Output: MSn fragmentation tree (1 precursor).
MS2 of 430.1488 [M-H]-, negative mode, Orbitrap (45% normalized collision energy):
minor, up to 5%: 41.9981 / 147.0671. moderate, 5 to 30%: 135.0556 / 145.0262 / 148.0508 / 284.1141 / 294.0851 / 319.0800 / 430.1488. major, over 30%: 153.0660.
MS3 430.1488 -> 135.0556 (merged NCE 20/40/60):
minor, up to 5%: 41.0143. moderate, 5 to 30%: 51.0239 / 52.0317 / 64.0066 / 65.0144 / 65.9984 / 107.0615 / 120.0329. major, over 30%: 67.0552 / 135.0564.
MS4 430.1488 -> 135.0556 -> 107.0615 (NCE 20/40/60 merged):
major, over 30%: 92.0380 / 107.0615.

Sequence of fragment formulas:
C21H19F3N5O2- -(C14H12F3N3O)-> C7H7N2O- -(CO)-> C6H7N2-
formula: C21H20F3N5O2
smiles: CC(C)c1cc(=O)nc(-n2nc(C3CC3)cc2NC(=O)c2ccccc2C(F)(F)F)[nH]1
